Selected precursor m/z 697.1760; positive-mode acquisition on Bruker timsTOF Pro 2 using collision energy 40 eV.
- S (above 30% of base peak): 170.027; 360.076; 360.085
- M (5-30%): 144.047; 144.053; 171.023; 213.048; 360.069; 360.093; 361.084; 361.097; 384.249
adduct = [2M+Na]+
formula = C15H19N3O2S2
precursor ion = C30H38N6NaO4S4+
groups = urea, benzene ring, thiazole
smiles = Cc1ccccc1-c1cnc(NC(=O)NC(C)CS(C)=O)s1
